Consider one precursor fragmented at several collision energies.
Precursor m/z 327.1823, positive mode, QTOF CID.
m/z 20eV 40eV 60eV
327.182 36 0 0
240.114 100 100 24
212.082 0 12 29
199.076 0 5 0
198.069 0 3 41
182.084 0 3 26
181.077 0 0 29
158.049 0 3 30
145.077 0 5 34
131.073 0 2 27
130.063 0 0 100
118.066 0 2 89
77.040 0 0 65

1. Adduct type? [M+H]+
2. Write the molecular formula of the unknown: C18H22N4O2
3. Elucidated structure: c1(-n2nc(C3CC3)c(C)c2NC(=O)N2CCOCC2)ccccc1
